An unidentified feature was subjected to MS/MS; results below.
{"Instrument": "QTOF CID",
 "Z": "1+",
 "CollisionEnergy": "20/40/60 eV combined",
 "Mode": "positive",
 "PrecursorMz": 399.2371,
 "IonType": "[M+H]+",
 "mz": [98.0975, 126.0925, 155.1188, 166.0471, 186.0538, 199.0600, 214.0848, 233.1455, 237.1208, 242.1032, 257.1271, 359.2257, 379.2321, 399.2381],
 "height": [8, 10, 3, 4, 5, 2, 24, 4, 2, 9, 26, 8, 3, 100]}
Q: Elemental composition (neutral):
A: C20H29F3N4O
Q: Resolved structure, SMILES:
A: CC1NCCCC1C(=O)NCc1cc(C(F)(F)F)ccc1N1CCN(C)CC1
